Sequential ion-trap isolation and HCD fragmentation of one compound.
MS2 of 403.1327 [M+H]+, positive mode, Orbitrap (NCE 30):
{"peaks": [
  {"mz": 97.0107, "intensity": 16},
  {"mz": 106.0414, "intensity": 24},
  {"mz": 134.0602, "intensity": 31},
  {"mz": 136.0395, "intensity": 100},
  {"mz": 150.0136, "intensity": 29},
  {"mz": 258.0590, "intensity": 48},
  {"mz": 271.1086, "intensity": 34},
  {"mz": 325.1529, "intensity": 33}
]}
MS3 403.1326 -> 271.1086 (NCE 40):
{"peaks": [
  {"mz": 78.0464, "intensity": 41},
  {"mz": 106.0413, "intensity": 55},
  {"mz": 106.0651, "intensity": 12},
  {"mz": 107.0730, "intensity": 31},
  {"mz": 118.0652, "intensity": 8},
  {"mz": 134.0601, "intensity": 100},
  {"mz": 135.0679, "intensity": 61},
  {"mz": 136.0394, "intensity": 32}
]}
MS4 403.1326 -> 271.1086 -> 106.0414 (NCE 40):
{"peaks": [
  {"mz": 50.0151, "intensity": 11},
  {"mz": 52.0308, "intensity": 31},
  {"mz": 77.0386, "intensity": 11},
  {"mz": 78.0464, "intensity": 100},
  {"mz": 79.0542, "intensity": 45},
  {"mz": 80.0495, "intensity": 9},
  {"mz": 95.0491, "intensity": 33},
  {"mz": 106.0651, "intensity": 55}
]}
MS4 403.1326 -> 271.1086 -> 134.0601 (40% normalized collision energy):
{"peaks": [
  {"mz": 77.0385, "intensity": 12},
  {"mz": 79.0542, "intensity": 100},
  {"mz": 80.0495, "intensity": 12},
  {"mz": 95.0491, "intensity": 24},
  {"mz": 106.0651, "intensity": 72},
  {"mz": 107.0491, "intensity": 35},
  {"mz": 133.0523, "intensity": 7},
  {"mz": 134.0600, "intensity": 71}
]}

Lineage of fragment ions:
C20H23N2O5S+ -(C5H8O2S)-> C15H15N2O3+ -(C8H9N2O2)-> C7H6O+
C20H23N2O5S+ -(C5H8O2S)-> C15H15N2O3+ -(C7H7NO2)-> C8H8NO+
FORMULA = C20H22N2O5S
SMILES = CCOC(=O)C1CSC(Cc2ccc(OCc3ccc([N+](=O)[O-])cc3)cc2)N1
